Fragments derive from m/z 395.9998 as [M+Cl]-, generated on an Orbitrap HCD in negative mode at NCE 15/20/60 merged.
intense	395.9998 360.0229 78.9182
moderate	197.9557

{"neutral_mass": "361.0314", "formula": "C17H16BrNO3", "neutral_losses": "ClH (hydrogen chloride) to 360.0229", "smiles": "O=C(NCC1(O)CCOc2ccccc21)c1cccc(Br)c1"}
